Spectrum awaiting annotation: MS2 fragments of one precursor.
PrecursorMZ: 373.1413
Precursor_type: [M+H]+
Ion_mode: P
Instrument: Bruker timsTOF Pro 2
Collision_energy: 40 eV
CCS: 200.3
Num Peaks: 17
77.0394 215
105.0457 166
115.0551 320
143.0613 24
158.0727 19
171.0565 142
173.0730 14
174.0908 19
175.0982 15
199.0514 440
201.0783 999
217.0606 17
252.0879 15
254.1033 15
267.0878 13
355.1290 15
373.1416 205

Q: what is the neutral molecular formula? C20H16N6O2. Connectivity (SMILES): Cn1cnnc1-c1cccc(NC(=O)c2ccc(=O)n(-c3ccccc3)n2)c1.
